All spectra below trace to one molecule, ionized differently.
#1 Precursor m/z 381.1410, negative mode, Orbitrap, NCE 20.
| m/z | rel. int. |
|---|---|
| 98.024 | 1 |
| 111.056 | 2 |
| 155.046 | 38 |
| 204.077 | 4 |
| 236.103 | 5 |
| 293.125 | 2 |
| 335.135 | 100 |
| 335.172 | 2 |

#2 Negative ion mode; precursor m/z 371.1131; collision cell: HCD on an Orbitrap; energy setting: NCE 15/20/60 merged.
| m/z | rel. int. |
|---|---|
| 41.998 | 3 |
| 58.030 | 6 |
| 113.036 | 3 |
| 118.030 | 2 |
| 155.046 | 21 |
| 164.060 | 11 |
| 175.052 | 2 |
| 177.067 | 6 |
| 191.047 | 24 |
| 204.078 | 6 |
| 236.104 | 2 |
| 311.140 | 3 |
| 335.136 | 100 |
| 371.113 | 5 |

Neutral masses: 336.1428 from 381.1410 as [M+HCOO]-, 336.1437 from 371.1131 as [M+Cl]-.
{"formula": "C15H20N4O5", "fragments": "from the [M+HCOO]- precursor, 335.135 C15H19N4O5-; 236.103 C11H14N3O3-; 204.077 C10H10N3O2-; 155.046 C6H7N2O3-", "smiles": "O(C)c1ccc(C(=O)NC)cc1NC(=O)CNC(=O)CNC(C)=O"}
